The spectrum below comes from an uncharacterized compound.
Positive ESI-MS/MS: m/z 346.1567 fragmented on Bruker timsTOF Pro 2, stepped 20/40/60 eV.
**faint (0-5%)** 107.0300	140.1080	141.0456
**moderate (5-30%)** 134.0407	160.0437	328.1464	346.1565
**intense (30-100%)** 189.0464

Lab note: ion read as [M+H]+, so M = 346.1567 - 1.0073 = 345.1494 Da.
59 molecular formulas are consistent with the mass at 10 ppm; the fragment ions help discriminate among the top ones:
C19H24NO3P +0.1 ppm, 87%
C12H28ClN3O4S +1.5 ppm, 90%
C18H20FN3O3 +1.6 ppm, 100%
C11H28N3O5PS +2.0 ppm, 96%
Chosen: C18H20FN3O3. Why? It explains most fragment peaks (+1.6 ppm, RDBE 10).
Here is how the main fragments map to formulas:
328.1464 C18H19FN3O2+, loss of water (H2O)
189.0464 C10H6FN2O+, loss of C8H15NO2
160.0437 C9H5FN2+, loss of C9H16NO3
Substructure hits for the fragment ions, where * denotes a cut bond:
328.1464 *C(=O)CCC1CCCCN1C(=O)c1ccn(-c2cccc(F)c2)n1
189.0464 *C(=O)c1ccn(-c2cccc(F)c2)n1
160.0437 *c1ccn(-c2cccc(F)c2)n1
Annotation: O=C(O)CCC1CCCCN1C(=O)c1ccn(-c2cccc(F)c2)n1, C18H20FN3O3
